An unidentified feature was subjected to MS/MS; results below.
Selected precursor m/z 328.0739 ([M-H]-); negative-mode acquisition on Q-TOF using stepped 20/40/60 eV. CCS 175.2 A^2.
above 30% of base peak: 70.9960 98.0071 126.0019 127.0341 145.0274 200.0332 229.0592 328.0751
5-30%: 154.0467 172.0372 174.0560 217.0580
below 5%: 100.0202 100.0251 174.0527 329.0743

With [M-H]- as the ion type, we get M = 328.0739 + 1.0073 = 329.0812.
Mass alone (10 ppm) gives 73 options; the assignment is C14H14F3N3OS, error +0.6 ppm, RDBE 8.
Fragment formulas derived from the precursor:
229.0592 C10H8F3N2O-, loss of C4H5NS
200.0332 C9H5F3NO-, loss of C5H8N2S
145.0274 C7H4F3-, loss of C7H9N3OS
127.0341 C5H7N2S-, loss of C9H6F3NO
98.0071 C4H4NS-, loss of C10H9F3N2O
Identified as 3-[(4-methyl-1,3-thiazol-5-yl)methyl]-1-{[3-(trifluoromethyl)phenyl]methyl}urea (C14H14F3N3OS); SMILES: Cc1ncsc1CNC(=O)NCc1cccc(C(F)(F)F)c1
